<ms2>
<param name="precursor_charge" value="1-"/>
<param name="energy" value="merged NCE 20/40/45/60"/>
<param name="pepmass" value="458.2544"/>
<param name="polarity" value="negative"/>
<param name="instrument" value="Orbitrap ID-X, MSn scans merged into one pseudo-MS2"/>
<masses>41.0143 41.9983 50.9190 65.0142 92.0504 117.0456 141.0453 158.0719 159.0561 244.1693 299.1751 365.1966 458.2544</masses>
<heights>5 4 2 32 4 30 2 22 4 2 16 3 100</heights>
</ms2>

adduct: [M-H]-
fragments: 299.1751 C18H23N2O2-; 159.0561 C9H7N2O-; 158.0719 C9H8N3-; 117.0456 C7H5N2-; 65.0142 C3HN2-
diagnostic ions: 41.9983 = cyanate
formula: C27H33N5O2
smiles: Nc1c(C(=O)NCc2ccc(C(=O)NCCCC3CCCCC3)cc2)cnn1-c1ccccc1
